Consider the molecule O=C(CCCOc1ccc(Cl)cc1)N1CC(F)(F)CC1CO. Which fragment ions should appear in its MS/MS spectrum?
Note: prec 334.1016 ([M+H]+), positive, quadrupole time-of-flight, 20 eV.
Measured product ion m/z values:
{"mz": [206.099,197.037,138.073,334.102,120.062,179.026], "intensity": [100,27,23,18,6,3]}
Collision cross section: 176.1
